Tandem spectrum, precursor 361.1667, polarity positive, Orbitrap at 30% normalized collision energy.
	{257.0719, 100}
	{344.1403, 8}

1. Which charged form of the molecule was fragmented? [M+NH4]+
2. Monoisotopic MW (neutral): 343.1332
3. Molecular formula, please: C18H18FN3O3
4. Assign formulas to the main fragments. 344.1403 C18H19FN3O3+; 257.0719 C14H10FN2O2+
5. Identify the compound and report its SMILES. Cc1ccc(NC(=O)c2ccc(F)cn2)cc1C(=O)N1CCOCC1
6. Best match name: 5-fluoro-N-[4-methyl-3-(morpholine-4-carbonyl)phenyl]pyridine-2-carboxamide
